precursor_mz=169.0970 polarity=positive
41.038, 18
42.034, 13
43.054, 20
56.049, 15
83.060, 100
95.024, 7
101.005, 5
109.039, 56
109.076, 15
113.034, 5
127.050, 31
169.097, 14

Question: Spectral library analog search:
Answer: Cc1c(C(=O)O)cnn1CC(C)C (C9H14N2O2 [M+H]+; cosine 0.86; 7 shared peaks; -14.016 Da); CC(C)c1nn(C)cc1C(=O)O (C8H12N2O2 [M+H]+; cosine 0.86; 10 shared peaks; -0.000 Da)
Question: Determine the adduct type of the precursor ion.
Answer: [M+H]+
Question: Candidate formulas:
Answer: C8H12N2O2 (-0.9 ppm)
Question: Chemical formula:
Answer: C8H12N2O2
Question: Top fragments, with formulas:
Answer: 127.050 C5H7N2O2+; 109.039 C5H5N2O+; 83.060 C4H7N2+; 43.054 C3H7+; 41.038 C3H5+
Question: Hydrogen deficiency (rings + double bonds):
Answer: 4
Question: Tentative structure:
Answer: Cc1[nH]nc(C(C)C)c1C(=O)O
Question: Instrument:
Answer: Orbitrap ID-X
Question: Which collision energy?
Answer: NCE 45%
